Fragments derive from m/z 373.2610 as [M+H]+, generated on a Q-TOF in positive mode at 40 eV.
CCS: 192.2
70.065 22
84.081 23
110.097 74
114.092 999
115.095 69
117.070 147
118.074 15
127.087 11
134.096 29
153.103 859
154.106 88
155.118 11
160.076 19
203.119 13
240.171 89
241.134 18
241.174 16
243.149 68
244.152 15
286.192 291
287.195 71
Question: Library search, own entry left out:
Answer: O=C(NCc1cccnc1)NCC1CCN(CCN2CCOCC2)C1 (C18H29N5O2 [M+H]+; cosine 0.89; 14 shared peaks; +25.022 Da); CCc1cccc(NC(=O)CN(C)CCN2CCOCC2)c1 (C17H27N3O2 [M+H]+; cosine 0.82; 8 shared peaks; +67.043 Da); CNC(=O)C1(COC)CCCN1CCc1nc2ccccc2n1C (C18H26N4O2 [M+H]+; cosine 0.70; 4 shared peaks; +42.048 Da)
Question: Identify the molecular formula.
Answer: C21H32N4O2
Question: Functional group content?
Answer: tertiary amine; urea; benzene ring; piperidine; morpholine
Question: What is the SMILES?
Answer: C(CN1CCCC(NC(=O)N2Cc3ccccc3C2C)C1)N1CCOCC1
